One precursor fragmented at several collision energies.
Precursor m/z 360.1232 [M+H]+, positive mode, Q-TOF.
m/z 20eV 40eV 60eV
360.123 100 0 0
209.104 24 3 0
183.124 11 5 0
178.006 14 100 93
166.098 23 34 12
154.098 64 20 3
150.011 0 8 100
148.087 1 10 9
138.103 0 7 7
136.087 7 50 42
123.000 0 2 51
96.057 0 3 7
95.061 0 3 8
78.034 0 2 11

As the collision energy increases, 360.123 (C17H19ClN5O2+) gives way to 150.011 (C8H5ClN+) as the dominant ion.
Question: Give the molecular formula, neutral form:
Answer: C17H18ClN5O2
Question: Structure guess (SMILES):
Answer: Cc1nnc(C2OCCC2CNC(=O)c2[nH]c3ccccc3c2Cl)[nH]1
